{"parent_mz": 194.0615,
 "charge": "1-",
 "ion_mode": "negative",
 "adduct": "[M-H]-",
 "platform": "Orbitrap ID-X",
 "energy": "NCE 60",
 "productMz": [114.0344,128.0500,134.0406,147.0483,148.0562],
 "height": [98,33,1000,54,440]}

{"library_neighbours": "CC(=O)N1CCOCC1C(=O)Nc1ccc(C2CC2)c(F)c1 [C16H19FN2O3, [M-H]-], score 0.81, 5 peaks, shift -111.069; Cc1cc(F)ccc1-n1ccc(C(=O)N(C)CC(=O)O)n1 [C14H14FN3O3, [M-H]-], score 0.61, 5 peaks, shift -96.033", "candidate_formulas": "C5H11ClFN5 (+0.4 ppm), C13H9NO (+1.9 ppm), C10H10FNO2 (-4.0 ppm)", "formula": "C10H10FNO2", "fragments": "148.0562 C9H7FN-; 134.0406 C8H5FN-; 114.0344 C8H4N-", "neutral_losses": "CH2O2 (formic acid (or H2O + CO)) to 148.0562", "smiles": "O=C(O)C1CNc2ccc(F)cc2C1", "name": "6-fluoro-1,2,3,4-tetrahydroquinoline-3-carboxylic acid"}
